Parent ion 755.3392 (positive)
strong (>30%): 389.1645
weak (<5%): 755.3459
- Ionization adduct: [2M+Na]+
- Predicted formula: C22H23FN2O2
- MS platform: Bruker timsTOF Pro 2
- Collision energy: 20 eV
- Collision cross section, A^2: 266.3
